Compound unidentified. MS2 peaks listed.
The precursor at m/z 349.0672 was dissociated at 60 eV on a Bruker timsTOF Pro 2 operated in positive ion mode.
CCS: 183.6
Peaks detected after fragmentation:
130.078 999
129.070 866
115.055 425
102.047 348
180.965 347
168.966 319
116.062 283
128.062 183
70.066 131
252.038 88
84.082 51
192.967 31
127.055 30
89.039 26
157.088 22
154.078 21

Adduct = [M+H]+
Precursor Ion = C15H18BrN4O+
Diagnostic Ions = 84.082 = tetrahydropyridinium (piperidine type)
Formula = C15H17BrN4O
Groups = amide, benzene ring, piperidine, aryl bromide
Smiles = O=C(Cn1ccnn1)N1CCC(c2cccc(Br)c2)CC1
Name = 1-[4-(3-bromophenyl)piperidin-1-yl]-2-(1H-1,2,3-triazol-1-yl)ethan-1-one
